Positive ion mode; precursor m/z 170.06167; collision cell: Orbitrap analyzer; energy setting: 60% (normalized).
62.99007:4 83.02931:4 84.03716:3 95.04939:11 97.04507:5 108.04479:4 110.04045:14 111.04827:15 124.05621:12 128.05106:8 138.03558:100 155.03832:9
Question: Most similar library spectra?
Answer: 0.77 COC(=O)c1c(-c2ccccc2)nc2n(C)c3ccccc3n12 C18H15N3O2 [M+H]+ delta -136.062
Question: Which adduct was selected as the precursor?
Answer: [M+H]+
Question: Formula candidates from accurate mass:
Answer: C8H8FNO2 (+2.9 ppm), C5H9F2NO3 (-3.9 ppm)
Question: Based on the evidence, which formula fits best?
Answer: C8H8FNO2
Question: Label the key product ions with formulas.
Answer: 138.03558 C7H5FNO+; 111.04827 C6H6FN+; 110.04045 C6H5FN+
Question: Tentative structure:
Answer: CNc1ccc(C(=O)O)cc1F
